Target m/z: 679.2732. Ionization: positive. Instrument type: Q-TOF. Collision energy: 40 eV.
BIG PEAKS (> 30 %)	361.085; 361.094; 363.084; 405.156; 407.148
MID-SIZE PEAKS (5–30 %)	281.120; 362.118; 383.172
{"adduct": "[2M+H]+", "neutral_mass": "339.1331", "formula": "C17H17N5O3"}
